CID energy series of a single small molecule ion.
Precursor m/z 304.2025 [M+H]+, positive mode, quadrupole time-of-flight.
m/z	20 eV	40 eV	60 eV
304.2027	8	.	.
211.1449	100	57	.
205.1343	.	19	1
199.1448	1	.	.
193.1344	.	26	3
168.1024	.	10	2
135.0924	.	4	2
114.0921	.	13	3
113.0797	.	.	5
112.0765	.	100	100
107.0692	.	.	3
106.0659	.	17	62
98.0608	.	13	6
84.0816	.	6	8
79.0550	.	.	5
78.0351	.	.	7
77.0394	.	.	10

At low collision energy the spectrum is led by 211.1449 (C11H19N2O2+); at high energy, 112.0765 (C6H10NO+) takes over.
formula: C17H25N3O2
smiles: O=C(N1CCCC1)C1(O)CCCN(CCc2ccncc2)C1
